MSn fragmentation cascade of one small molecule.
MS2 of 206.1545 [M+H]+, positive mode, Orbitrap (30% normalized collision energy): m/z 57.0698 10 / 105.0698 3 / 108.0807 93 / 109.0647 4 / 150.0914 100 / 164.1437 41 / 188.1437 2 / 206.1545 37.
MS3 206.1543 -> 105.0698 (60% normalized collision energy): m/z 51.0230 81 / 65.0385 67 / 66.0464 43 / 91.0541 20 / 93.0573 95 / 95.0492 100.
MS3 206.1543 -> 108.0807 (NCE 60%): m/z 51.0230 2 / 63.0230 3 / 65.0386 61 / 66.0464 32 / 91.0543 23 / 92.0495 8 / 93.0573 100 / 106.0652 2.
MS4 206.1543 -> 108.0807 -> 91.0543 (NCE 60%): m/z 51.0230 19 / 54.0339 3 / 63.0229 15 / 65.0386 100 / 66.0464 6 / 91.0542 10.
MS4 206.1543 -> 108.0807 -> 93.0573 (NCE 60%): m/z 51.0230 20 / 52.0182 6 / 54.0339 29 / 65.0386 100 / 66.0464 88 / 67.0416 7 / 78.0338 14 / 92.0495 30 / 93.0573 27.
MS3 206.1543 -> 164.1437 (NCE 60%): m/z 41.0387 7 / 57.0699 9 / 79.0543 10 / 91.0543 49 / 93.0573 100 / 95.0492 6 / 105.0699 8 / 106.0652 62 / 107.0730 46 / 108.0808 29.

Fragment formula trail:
C13H20NO+ -(C5H11NO)-> C8H9+
C13H20NO+ -(C6H10O)-> C7H10N+ -(H3N)-> C7H7+
C13H20NO+ -(C6H10O)-> C7H10N+ -(CH3)-> C6H7N+
C13H20NO+ -(C2H2O)-> C11H18N+
Neutral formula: C13H19NO. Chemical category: Benzene and substituted derivatives / Anilides. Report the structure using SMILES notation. CCCCc1ccc(NC(C)=O)c(C)c1.
